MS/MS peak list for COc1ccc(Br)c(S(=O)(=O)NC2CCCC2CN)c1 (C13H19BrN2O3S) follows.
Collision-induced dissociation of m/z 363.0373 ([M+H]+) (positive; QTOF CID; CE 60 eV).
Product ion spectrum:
| m/z | rel. int. | ion |
|---|---|---|
| 76.0304 | 35 | C6H4+ |
| 77.0399 | 35 | C6H5+ |
| 78.0437 | 31 |  |
| 78.0470 | 154 | C6H6+ |
| 79.0540 | 177 | C6H7+ |
| 80.0512 | 36 |  |
| 81.0708 | 257 | C6H9+ |
| 108.0570 | 41 | C7H8O+ |
| 121.0647 | 21 |  |
| 124.0553 | 30 |  |
| 126.0144 | 48 | C6H6OS+ |
| 142.9499 | 61 | C5H4Br+ |
| 154.9502 | 338 | C6H4Br+ |
| 169.9373 | 999 | C6H3BrO+ |
| 170.9449 | 45 | C6H4BrO+ |
| 182.9575 | 36 |  |
| 184.9600 | 265 | C7H6BrO+ |
CCS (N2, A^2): 174.0
